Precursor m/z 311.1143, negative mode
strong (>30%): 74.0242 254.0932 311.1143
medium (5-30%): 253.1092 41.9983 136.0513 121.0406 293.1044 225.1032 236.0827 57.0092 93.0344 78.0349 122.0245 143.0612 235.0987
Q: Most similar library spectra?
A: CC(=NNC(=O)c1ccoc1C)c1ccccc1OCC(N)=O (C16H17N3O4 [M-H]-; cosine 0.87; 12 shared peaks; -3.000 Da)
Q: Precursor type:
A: [M-H]-
Q: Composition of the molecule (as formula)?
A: C16H16N4O3
Q: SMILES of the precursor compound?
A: CC(=NNC(=O)c1cccnc1)c1ccccc1OCC(N)=O
Q: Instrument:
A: Orbitrap ID-X, MSn scans merged into one pseudo-MS2
Q: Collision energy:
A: merged NCE 20/30/40/60
